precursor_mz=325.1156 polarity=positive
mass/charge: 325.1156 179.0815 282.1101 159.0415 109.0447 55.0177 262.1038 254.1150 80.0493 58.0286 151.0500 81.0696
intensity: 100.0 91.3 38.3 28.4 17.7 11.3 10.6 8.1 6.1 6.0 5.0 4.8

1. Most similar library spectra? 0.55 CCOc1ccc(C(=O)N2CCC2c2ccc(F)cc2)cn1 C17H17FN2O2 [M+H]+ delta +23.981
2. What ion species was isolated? [M+H]+
3. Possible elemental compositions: C16H15F3N2O2 (-0.7 ppm), C14H20N4OS2 (+1.5 ppm), C13H22ClFN2O2S (+2.7 ppm), C12H25N2O2PS2 (-3.7 ppm); 32 CHNOPSFCl formulas within 5 ppm
4. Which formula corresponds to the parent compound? C16H15F3N2O2
5. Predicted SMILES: CN1C(=O)NC(c2cccc(C(F)(F)F)c2)C2=C1CCCC2=O
6. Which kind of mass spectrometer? Orbitrap ID-X, MSn scans merged into one pseudo-MS2
7. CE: stepped or merged NCE 20/40/45/60
